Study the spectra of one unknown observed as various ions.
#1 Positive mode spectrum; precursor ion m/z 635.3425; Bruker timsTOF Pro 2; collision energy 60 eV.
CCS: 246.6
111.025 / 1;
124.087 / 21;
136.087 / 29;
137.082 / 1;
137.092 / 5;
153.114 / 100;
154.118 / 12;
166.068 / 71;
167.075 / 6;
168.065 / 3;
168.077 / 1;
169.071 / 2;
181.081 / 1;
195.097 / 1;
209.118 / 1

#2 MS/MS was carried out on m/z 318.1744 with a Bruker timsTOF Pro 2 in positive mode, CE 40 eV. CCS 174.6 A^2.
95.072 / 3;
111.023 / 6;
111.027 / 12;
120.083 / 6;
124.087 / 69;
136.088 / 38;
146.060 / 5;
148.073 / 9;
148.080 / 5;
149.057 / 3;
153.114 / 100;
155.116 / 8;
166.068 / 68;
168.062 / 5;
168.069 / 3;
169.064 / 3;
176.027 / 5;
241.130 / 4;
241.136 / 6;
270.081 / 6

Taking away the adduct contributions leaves 317.1676 from 635.3425 as [2M+H]+, 317.1671 from 318.1744 as [M+H]+.
Question: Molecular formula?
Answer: C16H23N5S
Question: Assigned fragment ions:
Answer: from the [M+H]+ precursor, 166.068 C9H12NS+; 153.114 C7H13N4+; 136.088 C7H10N3+; 124.087 C6H10N3+; 111.027 C6H7S+
Question: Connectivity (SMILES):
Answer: CCc1nc2c(s1)C(NCc1nnc3n1CCCC3)CCC2
Question: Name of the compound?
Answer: 2-ethyl-N-({5H,6H,7H,8H-[1,2,4]triazolo[4,3-a]pyridin-3-yl}methyl)-4,5,6,7-tetrahydro-1,3-benzothiazol-7-amine
